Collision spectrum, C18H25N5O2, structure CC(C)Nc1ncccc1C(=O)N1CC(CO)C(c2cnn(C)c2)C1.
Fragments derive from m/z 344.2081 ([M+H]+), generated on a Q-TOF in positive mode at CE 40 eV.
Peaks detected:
Large (30-100%) at m/z 145.077; 163.087; 121.040.
Medium (5-30%) at m/z 182.129; 93.045; 153.103.
Small (0-5%) at m/z 123.055; 135.092.
Collision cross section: 187.6
